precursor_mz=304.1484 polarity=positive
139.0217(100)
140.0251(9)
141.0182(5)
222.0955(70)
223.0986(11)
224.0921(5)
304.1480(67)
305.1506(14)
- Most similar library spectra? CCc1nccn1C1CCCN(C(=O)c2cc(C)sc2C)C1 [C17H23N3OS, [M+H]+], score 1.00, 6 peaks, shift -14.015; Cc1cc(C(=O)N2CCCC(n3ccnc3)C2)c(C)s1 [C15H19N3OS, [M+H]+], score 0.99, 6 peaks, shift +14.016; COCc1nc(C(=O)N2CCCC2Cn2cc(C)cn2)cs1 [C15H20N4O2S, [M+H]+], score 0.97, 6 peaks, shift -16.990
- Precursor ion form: [M+H]+
- How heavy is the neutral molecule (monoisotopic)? 303.1405
- What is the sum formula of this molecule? C16H21N3OS
- Molecule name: 1-(2,5-dimethylthiophene-3-carbonyl)-3-(2-methyl-1H-imidazol-1-yl)piperidine
- Give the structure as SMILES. Cc1cc(C(=O)N2CCCC(n3ccnc3C)C2)c(C)s1
- MS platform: Bruker timsTOF Pro 2
- Which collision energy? 20 eV
- Collision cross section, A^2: 174.0
